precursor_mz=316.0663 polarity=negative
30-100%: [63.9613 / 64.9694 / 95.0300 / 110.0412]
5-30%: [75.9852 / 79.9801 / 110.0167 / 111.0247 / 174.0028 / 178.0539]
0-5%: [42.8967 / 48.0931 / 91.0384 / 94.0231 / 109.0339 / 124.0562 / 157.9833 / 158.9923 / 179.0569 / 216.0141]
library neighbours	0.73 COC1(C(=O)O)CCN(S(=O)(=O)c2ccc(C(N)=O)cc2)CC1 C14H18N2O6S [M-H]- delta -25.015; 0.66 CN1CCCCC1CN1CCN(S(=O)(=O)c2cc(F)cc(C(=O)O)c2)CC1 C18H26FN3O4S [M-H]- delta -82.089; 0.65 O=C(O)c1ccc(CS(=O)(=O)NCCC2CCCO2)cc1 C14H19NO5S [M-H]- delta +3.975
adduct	[M-H]-
candidate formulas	C13H16FNO5S (+0.8 ppm), C11H18F3NO2S2 (+1.5 ppm), C10H17F2NO6S (-2.8 ppm), C8H11F4N5O4 (-3.6 ppm), C9H18ClFN3O4P (+8.9 ppm); 56 CHNOPSFCl formulas within 10 ppm
formula	C13H16FNO5S
fragments	95.0300 C6H4F-, 64.9694 HO2S-, 63.9613 O2S-
smiles	O=C(O)c1cc(F)cc(S(=O)(=O)NCCOC2CCC2)c1
instrument	Bruker timsTOF Pro 2
collision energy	60 eV
ccs	177.1
